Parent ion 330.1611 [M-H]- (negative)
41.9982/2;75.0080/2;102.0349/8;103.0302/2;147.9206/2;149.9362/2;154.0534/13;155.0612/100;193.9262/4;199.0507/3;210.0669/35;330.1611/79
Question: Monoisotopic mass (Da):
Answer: 331.1685
Question: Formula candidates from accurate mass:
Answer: C21H21N3O (-0.3 ppm), C8H20F3N9O2 (-2.5 ppm), C12H27ClFN3O4 (+2.9 ppm); 18 CHNOPSFCl formulas within 5 ppm
Question: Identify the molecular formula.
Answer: C21H21N3O
Question: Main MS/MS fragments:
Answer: 210.0669 C12H8N3O-; 155.0612 C10H7N2-; 154.0534 C10H6N2-; 102.0349 C7H4N-
Question: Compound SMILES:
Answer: CCCc1ccc(C(=O)NCc2cccnc2-c2ccncc2)cc1
Question: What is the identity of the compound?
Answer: N-([2,4'-bipyridin]-3-ylmethyl)-4-propylbenzamide
Question: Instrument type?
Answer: Orbitrap ID-X, MSn scans merged into one pseudo-MS2
Question: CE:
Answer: merged NCE 20/40/45/60
